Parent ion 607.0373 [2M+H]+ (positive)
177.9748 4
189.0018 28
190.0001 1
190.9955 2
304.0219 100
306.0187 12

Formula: C10H10FN3O3S2
Fragments: 304.0219 C10H11FN3O3S2+; 189.0018 C7H6FO3S+
Name: 2-fluoro-4-methoxy-N-(5-methyl-1,3,4-thiadiazol-2-yl)benzene-1-sulfonamide
Smiles: COc1ccc(S(=O)(=O)Nc2nnc(C)s2)c(F)c1
Instrument: Bruker timsTOF Pro 2
Collision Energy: 40 eV
Ccs: 225.2
